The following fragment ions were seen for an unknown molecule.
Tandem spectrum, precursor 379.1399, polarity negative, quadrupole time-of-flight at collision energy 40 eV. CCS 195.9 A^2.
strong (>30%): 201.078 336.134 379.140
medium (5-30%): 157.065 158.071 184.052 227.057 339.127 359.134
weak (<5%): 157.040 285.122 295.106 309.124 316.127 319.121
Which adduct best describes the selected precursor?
[M-H]-
MolecularFormula:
C18H19F3N4O2
Inferred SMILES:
NC(=O)c1ccn(-c2ccc(NC(=O)C3CCC(C(F)(F)F)CC3)cc2)n1
